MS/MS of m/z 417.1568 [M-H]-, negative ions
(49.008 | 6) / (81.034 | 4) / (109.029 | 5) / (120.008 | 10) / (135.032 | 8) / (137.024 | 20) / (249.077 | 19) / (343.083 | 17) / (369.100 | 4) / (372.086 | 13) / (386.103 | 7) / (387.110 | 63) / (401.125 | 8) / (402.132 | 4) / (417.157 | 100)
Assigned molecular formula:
C23H22N4O4
Losses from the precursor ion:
CH3 (a methyl radical) to 402.132
Assigned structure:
COc1cc(C(=O)Nc2ccc(-c3cn4ccc(C)nc4n3)cc2)cc(OC)c1OC
Instrument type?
Orbitrap ID-X
Collision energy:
stepped or merged NCE 20/45/60
